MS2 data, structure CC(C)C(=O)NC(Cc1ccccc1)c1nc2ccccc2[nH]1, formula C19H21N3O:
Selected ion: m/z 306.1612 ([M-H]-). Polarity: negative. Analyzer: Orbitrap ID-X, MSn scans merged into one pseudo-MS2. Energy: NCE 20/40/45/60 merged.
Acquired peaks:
219.0926(100) "C15H11N2-", 117.0459(25) "C7H5N2-", 217.0772(12) "C15H9N2-", 306.1604(11) "C19H20N3O-", 144.0567(10) "C8H6N3-"
236.1193(8) "C15H14N3-", 141.0459(3) "C9H5N2-", 41.0143(3), 214.0986(3) "C12H12N3O-", 86.0607(2) "C4H8NO-"
